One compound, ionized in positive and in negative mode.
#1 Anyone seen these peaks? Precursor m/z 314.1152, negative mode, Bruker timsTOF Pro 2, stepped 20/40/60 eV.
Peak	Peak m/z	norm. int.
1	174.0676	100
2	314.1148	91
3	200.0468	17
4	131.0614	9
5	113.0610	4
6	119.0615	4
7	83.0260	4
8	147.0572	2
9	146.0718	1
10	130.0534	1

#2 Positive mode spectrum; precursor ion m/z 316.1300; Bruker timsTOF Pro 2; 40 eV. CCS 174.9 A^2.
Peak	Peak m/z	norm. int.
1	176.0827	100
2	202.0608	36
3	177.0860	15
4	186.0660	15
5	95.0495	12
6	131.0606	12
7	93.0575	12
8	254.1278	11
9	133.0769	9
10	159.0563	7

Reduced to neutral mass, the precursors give 315.1225 from 314.1152 as [M-H]-, 315.1227 from 316.1300 as [M+H]+.
Q: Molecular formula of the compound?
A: C16H17N3O4
Q: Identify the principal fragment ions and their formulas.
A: from the [M+H]+ precursor, 202.0608 C10H8N3O2+, 186.0660 C10H8N3O+, 176.0827 C9H10N3O+, 131.0606 C8H7N2+, 95.0495 C6H7O+
Q: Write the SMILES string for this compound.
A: CC1(C)CC1(C(=O)O)C(=O)Nc1cccc(-n2cc[nH]c2=O)c1
Q: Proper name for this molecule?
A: 2,2-dimethyl-1-{[3-(2-oxo-2,3-dihydro-1H-imidazol-1-yl)phenyl]carbamoyl}cyclopropane-1-carboxylic acid
